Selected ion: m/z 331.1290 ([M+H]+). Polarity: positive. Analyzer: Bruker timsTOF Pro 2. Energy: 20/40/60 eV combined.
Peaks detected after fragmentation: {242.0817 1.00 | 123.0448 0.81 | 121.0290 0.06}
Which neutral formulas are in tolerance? C17H18N2O5 (+0.5 ppm), C15H23O6P (-4.5 ppm), C15H23FN2OS2 (-5.6 ppm), C13H24ClFO6 (-8.5 ppm); 65 CHNOPSFCl formulas within 10 ppm. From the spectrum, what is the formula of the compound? C17H18N2O5. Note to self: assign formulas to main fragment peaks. 242.0817 C14H12NO3+, 123.0448 C7H7O2+, 121.0290 C7H5O2+. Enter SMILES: Cc1cc(C)c(C(=O)Nc2ccc(C(=O)NCCC(=O)O)cc2)o1.
